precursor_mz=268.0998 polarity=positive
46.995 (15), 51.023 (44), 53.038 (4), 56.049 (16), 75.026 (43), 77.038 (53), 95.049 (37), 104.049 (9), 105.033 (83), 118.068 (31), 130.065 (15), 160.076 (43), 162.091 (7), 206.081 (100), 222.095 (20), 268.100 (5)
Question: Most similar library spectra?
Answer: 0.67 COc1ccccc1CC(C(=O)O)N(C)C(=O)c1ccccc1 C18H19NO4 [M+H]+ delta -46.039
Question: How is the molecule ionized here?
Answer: [M+H]+
Question: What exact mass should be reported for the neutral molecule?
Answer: 267.0929
Question: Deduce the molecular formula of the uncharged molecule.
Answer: C13H17NO3S
Question: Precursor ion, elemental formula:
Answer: C13H18NO3S+
Question: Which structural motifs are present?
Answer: carboxylic acid; amide; thioether; benzene ring
Question: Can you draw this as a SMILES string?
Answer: CCSCCC(NC(=O)c1ccccc1)C(=O)O
Question: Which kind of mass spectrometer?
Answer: Orbitrap ID-X, MSn scans merged into one pseudo-MS2
Question: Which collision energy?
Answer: stepped or merged NCE 15/20/40/60
